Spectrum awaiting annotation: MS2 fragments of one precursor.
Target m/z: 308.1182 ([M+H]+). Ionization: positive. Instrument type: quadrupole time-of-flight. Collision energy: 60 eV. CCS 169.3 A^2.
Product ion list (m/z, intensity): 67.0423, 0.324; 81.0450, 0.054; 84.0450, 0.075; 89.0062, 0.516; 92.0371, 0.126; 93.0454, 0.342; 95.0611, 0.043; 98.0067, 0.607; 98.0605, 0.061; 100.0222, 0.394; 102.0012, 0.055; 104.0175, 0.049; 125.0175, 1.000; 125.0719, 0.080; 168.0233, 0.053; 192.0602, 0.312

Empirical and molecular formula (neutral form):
C13H17N5O2S
Does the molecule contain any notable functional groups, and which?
methoxy; aniline nitrogen; pyrrolidine
Report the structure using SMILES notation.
Cc1nnc(C2CC(OC)CN2c2nc(C3CC3)ns2)o1
Which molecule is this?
2-[(2R,4S)-1-(3-cyclopropyl-1,2,4-thiadiazol-5-yl)-4-methoxypyrrolidin-2-yl]-5-methyl-1,3,4-oxadiazole
